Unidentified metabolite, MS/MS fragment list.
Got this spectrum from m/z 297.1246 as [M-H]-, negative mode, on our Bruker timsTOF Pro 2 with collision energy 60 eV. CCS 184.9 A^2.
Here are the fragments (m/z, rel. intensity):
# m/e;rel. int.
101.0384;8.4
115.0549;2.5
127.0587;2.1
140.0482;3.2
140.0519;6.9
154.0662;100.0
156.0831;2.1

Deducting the [M-H]- adduct from the precursor gives 297.1246 + 1.0073 = 298.1319 Da.
33 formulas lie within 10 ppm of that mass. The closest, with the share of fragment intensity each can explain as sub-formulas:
C8H20FN6O3P +0.1 ppm, 100%
C17H18N2O3 +0.4 ppm, 98%
C11H19N6O2P +3.9 ppm, 98%
C10H15FN8O2 +5.6 ppm, 100%
C8H23N6O2PS -7.4 ppm, 100%
Tied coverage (C17H18N2O3 / C10H15FN8O2). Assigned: C17H18N2O3 | +0.4 ppm | RDBE 10
So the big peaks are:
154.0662 C11H8N-, loss of C6H9NO3
140.0519 C10H6N-, loss of C7H11NO3
Fragment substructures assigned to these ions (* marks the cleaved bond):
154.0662 *c1ccc(-c2ccccc2)n1C
140.0519 *c1ccc(-c2ccccc2)n1*
The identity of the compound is Cn1c(C(=O)N2CCC(C(=O)O)C2)ccc1-c1ccccc1, formula C17H18N2O3.
